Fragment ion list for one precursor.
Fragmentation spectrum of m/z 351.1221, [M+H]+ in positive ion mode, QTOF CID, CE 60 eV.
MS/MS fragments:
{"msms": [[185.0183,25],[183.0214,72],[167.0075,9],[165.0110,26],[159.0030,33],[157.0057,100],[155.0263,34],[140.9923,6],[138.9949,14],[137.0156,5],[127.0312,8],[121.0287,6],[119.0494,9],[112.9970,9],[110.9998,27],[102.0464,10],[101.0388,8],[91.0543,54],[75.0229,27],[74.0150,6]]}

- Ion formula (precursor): C16H20ClN4O3+
- For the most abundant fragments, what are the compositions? 183.0214 C9H8ClO2+, 165.0110 C9H6ClO+, 157.0057 C7H6ClO2+, 155.0263 C8H8ClO+, 138.9949 C7H4ClO+, 110.9998 C6H4Cl+, 91.0543 C7H7+, 75.0229 C6H3+
- How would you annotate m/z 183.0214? C9H8ClO2+
- Best-fit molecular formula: C16H19ClN4O3
- Give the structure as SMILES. O1CCOc2c(Cl)cc(CN3CC(OC)C(c4c[nH]nn4)C3)cc21
- Name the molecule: 4-[(3S,4S)-1-[(8-chloro-2,3-dihydro-1,4-benzodioxin-6-yl)methyl]-4-methoxypyrrolidin-3-yl]-1H-1,2,3-triazole
